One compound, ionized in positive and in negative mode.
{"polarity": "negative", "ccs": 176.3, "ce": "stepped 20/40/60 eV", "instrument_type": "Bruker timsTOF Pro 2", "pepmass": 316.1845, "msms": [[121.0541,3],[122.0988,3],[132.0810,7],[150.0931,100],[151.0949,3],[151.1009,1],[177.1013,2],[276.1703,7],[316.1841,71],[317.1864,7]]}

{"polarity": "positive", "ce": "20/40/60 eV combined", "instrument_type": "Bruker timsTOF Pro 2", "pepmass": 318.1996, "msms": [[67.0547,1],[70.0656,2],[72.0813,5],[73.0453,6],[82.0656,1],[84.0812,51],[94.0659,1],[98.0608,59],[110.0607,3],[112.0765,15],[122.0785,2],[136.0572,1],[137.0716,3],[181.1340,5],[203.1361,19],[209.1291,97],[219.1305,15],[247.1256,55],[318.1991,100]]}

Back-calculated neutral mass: 317.1918 from 316.1845 as [M-H]-, 317.1923 from 318.1996 as [M+H]+.
1. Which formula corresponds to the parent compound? C15H25F2N3O2
2. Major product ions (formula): from the [M+H]+ precursor, 247.1256 C11H17F2N2O2+, 209.1291 C11H17N2O2+, 203.1361 C10H17F2N2+, 98.0608 C5H8NO+, 84.0812 C5H10N+
3. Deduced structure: C(CC)(NC(=O)C1CCCN(C(=O)N2CCCC2)C1)C(F)F
